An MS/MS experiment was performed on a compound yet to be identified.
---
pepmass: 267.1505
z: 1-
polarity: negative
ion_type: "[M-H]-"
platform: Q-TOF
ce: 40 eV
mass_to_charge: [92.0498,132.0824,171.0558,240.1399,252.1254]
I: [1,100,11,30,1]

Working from [M-H]-: M = 267.1505 + 1.0073 = 268.1578 Da.
Of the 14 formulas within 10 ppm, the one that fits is C17H20N2O (+0.8 ppm, RDBE 9).
Fragment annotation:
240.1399 C16H18NO-, loss of hydrogen cyanide (CHN)
171.0558 C10H7N2O-, loss of C7H12
132.0824 C9H10N-, loss of C8H9NO
Product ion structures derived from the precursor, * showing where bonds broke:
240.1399 *C(C)(C)c1ccc(NC(=O)C2CC=CCC2)cc1
132.0824 *Nc1ccc(C(*)(C)C)cc1
The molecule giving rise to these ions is CC(C)(C#N)c1ccc(NC(=O)C2CC=CCC2)cc1 (C17H20N2O).
Note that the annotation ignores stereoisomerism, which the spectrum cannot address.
